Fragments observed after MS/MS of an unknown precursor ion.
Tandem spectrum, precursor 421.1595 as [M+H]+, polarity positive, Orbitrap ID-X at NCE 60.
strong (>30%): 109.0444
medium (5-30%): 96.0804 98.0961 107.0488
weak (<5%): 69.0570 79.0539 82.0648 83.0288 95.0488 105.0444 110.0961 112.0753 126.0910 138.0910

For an [M+H]+ ion, the uncharged species has mass 421.1595 - 1.0073 = 420.1522 Da.
Formula: C21H25FN2O4S, +0.8 ppm, RDBE 10 (one of 93 candidates at 5 ppm).
Explaining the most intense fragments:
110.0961 C7H12N+, loss of C14H14FNO4S
109.0444 C7H6F+, loss of C14H20N2O4S; fluorobenzyl
107.0488 C7H7O+, loss of C14H19FN2O3S
98.0961 C6H12N+, loss of C15H14FNO4S
96.0804 C6H10N+, loss of C15H16FNO4S
79.0539 C6H7+, loss of C15H19FN2O4S
Proposed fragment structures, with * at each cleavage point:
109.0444 *Cc1cccc(F)c1
107.0488 *COc1ccccc1
98.0961 *CC1CCN(*)CC1
96.0804 *CC1CCN(*)CC1
Spectrum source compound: Fc1cccc(CS(=O)(=O)NCC2CCN(C(=O)COc3ccccc3)CC2)c1, C21H25FN2O4S.
